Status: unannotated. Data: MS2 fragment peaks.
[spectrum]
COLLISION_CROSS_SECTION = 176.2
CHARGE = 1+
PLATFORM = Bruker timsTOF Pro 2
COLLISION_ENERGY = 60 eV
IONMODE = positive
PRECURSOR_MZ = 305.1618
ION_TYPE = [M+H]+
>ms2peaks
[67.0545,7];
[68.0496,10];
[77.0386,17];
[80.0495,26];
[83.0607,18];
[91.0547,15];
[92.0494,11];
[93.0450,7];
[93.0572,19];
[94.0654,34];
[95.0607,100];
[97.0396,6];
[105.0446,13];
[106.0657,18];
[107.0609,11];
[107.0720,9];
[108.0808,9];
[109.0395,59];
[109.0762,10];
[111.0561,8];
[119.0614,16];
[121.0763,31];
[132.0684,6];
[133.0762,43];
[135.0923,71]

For [M+H]+ the neutral molecule weighs 305.1618 - 1.0073 = 304.1545.
Formula: C15H20N4O3, +3.2 ppm, RDBE 8 (one of 22 candidates at 10 ppm).
So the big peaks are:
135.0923 C8H11N2+, loss of C7H10N2O3
133.0762 C8H9N2+, loss of C7H12N2O3
121.0763 C7H9N2+, loss of C8H12N2O3
109.0395 C5H5N2O+, loss of C10H16N2O2
106.0657 C7H8N+, loss of C8H13N3O3
95.0607 C5H7N2+, loss of C10H14N2O3
94.0654 C6H8N+, loss of C9H13N3O3
93.0572 C6H7N+, loss of C9H14N3O3
80.0495 C5H6N+, loss of C10H15N3O3
Suggested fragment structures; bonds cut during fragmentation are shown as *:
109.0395 *Nc1c(C)noc1C
95.0607 *C(*)c1cnn(C)c1
Hit: (2R,3R)-N-(3,5-dimethyl-1,2-oxazol-4-yl)-2-(1-methyl-1H-pyrazol-4-yl)oxane-3-carboxamide, C15H20N4O3, Cc1noc(C)c1NC(=O)C1CCCOC1c1cnn(C)c1
Because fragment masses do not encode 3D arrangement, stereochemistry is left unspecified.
